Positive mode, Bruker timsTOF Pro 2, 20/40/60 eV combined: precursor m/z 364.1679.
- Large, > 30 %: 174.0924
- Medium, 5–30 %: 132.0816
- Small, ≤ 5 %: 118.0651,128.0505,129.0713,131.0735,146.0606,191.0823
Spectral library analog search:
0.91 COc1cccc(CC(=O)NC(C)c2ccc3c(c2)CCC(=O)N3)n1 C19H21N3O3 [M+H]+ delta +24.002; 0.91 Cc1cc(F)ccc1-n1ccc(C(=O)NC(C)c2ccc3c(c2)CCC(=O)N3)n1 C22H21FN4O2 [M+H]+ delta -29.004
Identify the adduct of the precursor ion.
[M+H]+
Which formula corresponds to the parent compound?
C21H21N3O3
Structure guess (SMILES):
CC(NC(=O)C1CC(=O)Nc2ccccc21)c1ccc2c(c1)CCC(=O)N2
